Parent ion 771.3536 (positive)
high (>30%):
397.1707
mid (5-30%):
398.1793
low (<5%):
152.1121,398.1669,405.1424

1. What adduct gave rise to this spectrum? [2M+Na]+
2. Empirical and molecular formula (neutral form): C18H25F3N2O3
3. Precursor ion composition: C36H50F6N4NaO6+
4. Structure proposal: CCC1(C)CN(C(=O)NC(C)c2ccc(OCC(F)(F)F)cc2)CCO1
5. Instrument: Bruker timsTOF Pro 2
6. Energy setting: 60 eV
7. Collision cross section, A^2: 265.9
